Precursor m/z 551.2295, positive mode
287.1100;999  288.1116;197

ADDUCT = [2M+Na]+
FORMULA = C10H15F3N4O
PRECURSOR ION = C20H30F6N8NaO2+
INSTRUMENT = Bruker timsTOF Pro 2
COLLISION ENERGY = 20 eV
CCS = 235.2
